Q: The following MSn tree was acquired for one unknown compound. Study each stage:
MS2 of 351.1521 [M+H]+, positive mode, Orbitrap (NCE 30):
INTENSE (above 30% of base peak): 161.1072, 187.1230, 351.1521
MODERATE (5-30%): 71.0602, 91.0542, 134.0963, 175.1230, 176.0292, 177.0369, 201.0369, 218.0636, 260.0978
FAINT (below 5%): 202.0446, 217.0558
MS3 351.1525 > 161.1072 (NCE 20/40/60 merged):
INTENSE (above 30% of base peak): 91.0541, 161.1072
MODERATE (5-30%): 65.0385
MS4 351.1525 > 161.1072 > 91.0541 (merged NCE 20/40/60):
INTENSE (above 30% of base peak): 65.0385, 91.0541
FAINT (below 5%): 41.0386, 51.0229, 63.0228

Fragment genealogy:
C21H23N2OS+ -(C11H10OS)-> C10H13N2+ -(C3H6N2)-> C7H7+
1. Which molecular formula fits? C21H22N2OS
2. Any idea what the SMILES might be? Cc1ccc2scc(N3CCN(Cc4ccccc4)CC3)c(=O)c2c1
